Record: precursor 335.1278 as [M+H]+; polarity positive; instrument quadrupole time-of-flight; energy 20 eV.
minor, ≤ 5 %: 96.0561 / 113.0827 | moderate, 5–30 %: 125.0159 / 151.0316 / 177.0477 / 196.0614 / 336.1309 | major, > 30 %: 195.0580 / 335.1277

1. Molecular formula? C16H19ClN4O2
2. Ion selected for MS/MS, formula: C16H20ClN4O2+
3. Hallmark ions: 125.0159 = chlorobenzyl
4. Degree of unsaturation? 9
5. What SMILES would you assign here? c1(C(C)NC(=O)C2(c3ccccc3Cl)CCOCC2)nc[nH]n1
